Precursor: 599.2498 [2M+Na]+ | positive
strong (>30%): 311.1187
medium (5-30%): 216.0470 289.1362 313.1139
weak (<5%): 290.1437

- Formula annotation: C16H20N2OS
- Peak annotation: 311.1187 C16H20N2NaOS+; 216.0470 C12H10NOS+
- What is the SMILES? CCN(CC)C(=O)c1ccc(NCc2cccs2)cc1
- MS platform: Bruker timsTOF Pro 2
- Which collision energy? 40 eV
- Collision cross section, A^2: 246.8
